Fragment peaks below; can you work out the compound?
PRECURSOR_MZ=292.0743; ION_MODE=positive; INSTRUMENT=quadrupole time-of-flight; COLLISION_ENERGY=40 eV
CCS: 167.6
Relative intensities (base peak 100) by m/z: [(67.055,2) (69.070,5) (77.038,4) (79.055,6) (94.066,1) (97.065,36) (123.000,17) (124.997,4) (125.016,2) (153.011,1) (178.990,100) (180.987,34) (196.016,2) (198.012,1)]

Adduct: [M+H-CH3OH]+
Fragments: 178.990 C9H4ClO2+, 123.000 C7H4Cl+, 97.065 C6H9O+
Diagnostic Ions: 125.016 = chlorobenzyl; 77.038 = phenyl
Formula: C16H18ClNO4
Smiles: COC1(CNC(=O)c2cc3cc(Cl)ccc3o2)CCOCC1
